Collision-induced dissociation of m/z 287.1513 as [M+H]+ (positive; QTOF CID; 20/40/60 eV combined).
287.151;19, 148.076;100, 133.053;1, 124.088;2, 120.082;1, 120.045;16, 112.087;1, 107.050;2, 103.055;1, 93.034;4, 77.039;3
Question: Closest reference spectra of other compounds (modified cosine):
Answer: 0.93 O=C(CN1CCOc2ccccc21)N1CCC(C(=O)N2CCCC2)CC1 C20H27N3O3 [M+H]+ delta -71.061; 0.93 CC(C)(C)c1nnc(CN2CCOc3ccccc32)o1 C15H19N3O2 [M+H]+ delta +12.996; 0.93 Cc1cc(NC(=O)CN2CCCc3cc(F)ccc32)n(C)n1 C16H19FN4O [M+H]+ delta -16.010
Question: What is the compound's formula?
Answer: C15H18N4O2
Question: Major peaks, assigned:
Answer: 148.076 C9H10NO+; 120.045 C7H6NO+; 93.034 C6H5O+; 77.039 C6H5+
Question: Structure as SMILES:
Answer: Cc1cc(NC(=O)CN2CCOc3ccccc32)n(C)n1
